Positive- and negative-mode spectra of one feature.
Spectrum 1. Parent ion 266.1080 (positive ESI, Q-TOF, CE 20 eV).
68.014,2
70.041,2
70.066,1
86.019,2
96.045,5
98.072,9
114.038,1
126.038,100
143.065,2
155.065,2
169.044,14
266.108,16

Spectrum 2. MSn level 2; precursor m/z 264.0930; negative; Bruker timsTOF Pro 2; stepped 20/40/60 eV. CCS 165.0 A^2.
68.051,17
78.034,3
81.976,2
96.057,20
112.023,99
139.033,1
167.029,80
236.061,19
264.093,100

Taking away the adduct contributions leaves 265.1007 from 266.1080 as [M+H]+; 265.1003 from 264.0930 as [M-H]-.
{"formula": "C11H15N5OS", "fragments": "from the [M-H]- precursor, 236.061 C9H10N5OS-; 167.029 C7H7N2OS-; 112.023 C5H6NS-; 96.057 C4H6N3-", "smiles": "CCn1nncc1C(=O)NCc1nc(C)c(C)s1"}
